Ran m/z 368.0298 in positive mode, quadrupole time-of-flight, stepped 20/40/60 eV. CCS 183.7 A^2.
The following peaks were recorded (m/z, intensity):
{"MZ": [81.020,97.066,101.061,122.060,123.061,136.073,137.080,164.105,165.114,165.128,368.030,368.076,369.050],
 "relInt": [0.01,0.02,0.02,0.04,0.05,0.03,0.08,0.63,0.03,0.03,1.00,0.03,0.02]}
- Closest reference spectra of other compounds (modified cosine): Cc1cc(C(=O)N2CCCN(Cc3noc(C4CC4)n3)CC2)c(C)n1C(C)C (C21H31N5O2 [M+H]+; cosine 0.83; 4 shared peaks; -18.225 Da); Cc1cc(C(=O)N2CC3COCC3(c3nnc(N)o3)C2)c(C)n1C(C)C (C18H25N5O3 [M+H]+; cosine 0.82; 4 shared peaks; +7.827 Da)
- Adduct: [M+Na]+
- Suggest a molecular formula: C14H20BrNO2S
- Give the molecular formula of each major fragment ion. 164.105 C8H15NNaO+, 137.080 C6H12NNaO+, 136.073 C6H11NNaO+
- In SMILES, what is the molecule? CC(C)CNC(=O)CCCS(=O)c1ccc(Br)cc1
